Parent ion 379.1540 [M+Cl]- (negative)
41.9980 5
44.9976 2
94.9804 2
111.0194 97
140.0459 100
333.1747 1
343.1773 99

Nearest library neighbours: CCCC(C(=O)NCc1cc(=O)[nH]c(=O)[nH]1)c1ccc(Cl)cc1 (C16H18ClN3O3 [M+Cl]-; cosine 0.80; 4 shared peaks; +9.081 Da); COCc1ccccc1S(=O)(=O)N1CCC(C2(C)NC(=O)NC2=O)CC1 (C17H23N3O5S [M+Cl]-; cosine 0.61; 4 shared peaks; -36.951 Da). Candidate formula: C18H24N4O3. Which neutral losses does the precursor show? ClH (hydrogen chloride) to 343.1773. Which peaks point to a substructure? 41.9980 = cyanate. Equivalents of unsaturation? 9. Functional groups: imide; urea; benzene ring. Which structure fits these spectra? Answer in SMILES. CCc1ccc(C(NC(=O)N2CC3(C2)NC(=O)NC3=O)C(C)C)cc1. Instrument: Orbitrap ID-X. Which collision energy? merged NCE 15/20/60.
